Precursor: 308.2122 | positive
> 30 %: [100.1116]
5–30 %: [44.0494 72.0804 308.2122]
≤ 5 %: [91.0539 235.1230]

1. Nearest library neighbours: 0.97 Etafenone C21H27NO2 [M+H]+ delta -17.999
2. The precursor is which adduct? [M+H]+
3. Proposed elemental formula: C20H25N3
4. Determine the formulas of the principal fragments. 100.1116 C6H14N+, 91.0539 C7H7+, 72.0804 C4H10N+, 44.0494 C2H6N+
5. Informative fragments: 91.0539 = benzyl/tropylium
6. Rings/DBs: 10
7. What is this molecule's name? RL4C6UA9R2
8. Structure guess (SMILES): CCN(CC)CCn1c(Cc2ccccc2)nc2ccccc21
9. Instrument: Orbitrap ID-X, MSn scans merged into one pseudo-MS2
10. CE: merged NCE 20/30/40/60
